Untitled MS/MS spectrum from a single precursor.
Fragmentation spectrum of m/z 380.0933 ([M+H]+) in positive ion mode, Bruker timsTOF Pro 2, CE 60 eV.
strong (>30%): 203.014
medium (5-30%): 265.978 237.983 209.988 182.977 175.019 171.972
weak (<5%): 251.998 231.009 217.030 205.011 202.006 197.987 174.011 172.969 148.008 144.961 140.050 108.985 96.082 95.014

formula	C18H19Cl2N3O2
smiles	c1nc(Oc2cccc(Cl)c2Cl)ccc1C(=O)NCC1CCN(C)C1
